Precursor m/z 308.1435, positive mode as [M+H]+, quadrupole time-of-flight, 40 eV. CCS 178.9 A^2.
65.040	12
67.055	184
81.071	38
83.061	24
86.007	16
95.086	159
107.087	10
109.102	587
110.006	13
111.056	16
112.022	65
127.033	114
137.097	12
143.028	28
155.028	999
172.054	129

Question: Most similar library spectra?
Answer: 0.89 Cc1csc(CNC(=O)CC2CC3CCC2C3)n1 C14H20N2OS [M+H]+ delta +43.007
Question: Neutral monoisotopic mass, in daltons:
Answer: 307.1354
Question: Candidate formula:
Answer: C15H21N3O2S
Question: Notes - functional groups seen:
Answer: amide; thiazole
Question: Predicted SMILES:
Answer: Cc1nc(CNC(=O)CC2CC3CCC2C3)sc1C(N)=O
Question: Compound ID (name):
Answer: 2-[(2-{bicyclo[2.2.1]heptan-2-yl}acetamido)methyl]-4-methyl-1,3-thiazole-5-carboxamide
